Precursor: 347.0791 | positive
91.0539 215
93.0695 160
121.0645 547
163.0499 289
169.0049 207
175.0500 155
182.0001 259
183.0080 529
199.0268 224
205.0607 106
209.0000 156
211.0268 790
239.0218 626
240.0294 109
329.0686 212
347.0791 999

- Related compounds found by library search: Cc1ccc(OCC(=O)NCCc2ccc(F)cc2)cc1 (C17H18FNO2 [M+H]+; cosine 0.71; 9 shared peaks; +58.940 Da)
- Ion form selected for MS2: [M+H]+
- Calc. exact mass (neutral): 346.0720
- Write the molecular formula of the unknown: C17H15ClN2O4
- Top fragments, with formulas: 329.0686 C17H14ClN2O3+; 239.0218 C10H8ClN2O3+; 211.0268 C9H8ClN2O2+; 199.0268 C8H8ClN2O2+; 182.0001 C8H5ClNO2+; 163.0499 C8H7N2O2+; 121.0645 C8H9O+; 91.0539 C7H7+
- What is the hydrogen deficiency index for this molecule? 11
- Tentative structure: Cc1ccc(OCC(=O)NN=Cc2cc3c(cc2Cl)OCO3)cc1
- Compound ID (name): N'-[(6-chloro-1,3-benzodioxol-5-yl)methylene]-2-(4-methylphenoxy)acetohydrazide
- MS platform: Orbitrap ID-X
- CE: stepped or merged NCE 20/30/60
